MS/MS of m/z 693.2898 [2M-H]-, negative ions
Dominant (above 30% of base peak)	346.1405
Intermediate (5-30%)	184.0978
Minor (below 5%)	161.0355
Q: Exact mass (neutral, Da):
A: 347.1481
Q: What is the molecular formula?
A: C17H21N3O5
Q: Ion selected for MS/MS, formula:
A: C34H41N6O10-
Q: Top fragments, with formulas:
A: 346.1405 C17H20N3O5-; 184.0978 C9H14NO3-
Q: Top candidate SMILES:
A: CCCCC(NC(=O)CCn1c(=O)[nH]c(=O)c2ccccc21)C(=O)O
Q: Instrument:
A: Bruker timsTOF Pro 2
Q: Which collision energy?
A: 20 eV
Q: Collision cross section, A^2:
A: 245.7
